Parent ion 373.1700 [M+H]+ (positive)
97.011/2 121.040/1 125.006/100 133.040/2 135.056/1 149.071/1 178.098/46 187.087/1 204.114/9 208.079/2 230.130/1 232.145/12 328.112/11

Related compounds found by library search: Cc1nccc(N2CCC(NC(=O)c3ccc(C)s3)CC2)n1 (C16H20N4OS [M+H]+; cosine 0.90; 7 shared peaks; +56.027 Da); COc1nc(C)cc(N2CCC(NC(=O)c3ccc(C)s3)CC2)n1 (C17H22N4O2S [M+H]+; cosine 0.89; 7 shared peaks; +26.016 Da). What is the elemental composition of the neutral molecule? C19H24N4O2S. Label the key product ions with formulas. 232.145 C13H18N3O+; 178.098 C9H12N3O+; 125.006 C6H5OS+. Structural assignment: CCNC(=O)c1ccc(N2CCC(NC(=O)c3ccc(C)s3)CC2)nc1. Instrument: Bruker timsTOF Pro 2. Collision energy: 40 eV. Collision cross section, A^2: 196.9.
